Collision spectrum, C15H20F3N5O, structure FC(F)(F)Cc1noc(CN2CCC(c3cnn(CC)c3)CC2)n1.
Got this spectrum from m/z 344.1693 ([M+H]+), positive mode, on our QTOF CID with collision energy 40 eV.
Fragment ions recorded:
[70.0661, 10%][C4H8N+] [109.0770, 2%] [121.0767, 13%] [149.1080, 100%] [192.1502, 25%]
CCS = 184.1
